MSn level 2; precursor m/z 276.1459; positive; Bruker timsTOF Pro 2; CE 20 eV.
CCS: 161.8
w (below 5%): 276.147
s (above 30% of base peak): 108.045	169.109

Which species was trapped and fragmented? [M+H]+. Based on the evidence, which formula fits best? C13H17N5O2. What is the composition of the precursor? C13H18N5O2+. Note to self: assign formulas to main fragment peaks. 169.109 C7H13N4O+, 108.045 C6H6NO+. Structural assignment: COC1CN(C(=O)c2cc[nH]c2C)CC1c1c[nH]nn1.
